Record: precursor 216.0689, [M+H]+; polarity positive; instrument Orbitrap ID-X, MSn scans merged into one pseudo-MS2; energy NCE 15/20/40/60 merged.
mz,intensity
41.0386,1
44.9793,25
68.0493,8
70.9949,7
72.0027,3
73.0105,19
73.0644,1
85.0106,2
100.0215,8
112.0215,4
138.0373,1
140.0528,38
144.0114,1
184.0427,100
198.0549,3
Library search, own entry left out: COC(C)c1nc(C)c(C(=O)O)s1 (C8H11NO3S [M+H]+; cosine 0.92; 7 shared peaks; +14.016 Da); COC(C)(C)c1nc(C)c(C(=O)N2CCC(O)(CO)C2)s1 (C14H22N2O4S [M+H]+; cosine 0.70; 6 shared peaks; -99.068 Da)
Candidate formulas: C9H13NO3S (0.0 ppm), C7H15F2NS2 (+1.0 ppm), C7H7F2N5O (-1.1 ppm), C10H6FN5 (+4.2 ppm), C9H11ClFN3 (-4.3 ppm)
Give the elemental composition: C9H13NO3S
Q: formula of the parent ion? C9H14NO3S+
Formula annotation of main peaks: 184.0427 C8H10NO2S+, 140.0528 C7H10NS+, 100.0215 C4H6NS+
Which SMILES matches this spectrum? COC(C)(C)c1nc(C)c(C(=O)O)s1
